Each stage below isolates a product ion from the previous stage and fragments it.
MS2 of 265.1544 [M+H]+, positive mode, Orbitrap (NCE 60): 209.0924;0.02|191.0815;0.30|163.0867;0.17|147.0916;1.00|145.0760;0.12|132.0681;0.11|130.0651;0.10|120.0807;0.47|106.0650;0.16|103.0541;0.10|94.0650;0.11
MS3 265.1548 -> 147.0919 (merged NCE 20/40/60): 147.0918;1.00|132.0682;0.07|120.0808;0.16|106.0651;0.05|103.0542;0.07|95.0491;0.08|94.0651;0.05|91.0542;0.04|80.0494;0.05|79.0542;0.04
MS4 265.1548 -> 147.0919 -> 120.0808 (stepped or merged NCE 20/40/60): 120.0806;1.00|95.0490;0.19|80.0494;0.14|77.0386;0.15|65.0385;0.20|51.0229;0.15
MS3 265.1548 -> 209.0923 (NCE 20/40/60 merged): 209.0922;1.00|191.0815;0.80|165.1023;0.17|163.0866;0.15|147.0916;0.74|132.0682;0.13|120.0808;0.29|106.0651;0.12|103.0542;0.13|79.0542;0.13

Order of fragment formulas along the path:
C14H21N2O3+ -(C5H10O3)-> C9H11N2+ -(CHN)-> C8H10N+
C14H21N2O3+ -(C4H8)-> C10H13N2O3+
Question: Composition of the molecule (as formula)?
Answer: C14H20N2O3
Question: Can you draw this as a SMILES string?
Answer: CC(C)(C)OC(=O)N1CCc2nc(CO)ccc2C1
